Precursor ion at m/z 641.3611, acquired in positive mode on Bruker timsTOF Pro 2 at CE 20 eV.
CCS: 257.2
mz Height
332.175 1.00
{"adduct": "[2M+Na]+", "formula": "C16H24FN3O2"}
